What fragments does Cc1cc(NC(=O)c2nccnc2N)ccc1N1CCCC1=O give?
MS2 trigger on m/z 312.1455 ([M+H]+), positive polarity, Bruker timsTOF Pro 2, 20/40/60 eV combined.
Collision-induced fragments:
[312.147]=100
[94.041]=71
[122.036]=32
[191.119]=28
[294.136]=26
[106.066]=5
[217.099]=3
CCS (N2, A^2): 179.0
